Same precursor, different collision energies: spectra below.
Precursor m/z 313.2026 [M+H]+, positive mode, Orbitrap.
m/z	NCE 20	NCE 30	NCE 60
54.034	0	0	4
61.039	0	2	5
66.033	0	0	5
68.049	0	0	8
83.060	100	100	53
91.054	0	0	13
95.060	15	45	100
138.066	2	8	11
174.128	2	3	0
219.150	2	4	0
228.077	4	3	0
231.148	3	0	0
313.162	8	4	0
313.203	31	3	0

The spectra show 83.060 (C4H7N2+) as the strongest signal at low energy, with 95.060 (C5H7N2+) taking its place at high energy.
Empirical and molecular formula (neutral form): C18H24N4O
Proposed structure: [nH]1ncc(CNC(=O)NC2CCC(c3ccccc3)CC2)c1C
Identify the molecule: 3-[(3-methyl-1H-pyrazol-4-yl)methyl]-1-(4-phenylcyclohexyl)urea
